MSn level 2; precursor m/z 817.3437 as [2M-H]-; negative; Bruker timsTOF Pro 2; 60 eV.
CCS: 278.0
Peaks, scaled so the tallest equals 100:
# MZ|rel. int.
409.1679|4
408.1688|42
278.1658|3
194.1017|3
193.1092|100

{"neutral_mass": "409.1750", "formula": "C21H23N5O4", "smiles": "C1CCN(C(=O)CCCN2C(=O)c3ccccc3C2=O)CC1c1cc(C(N)=O)[nH]n1"}
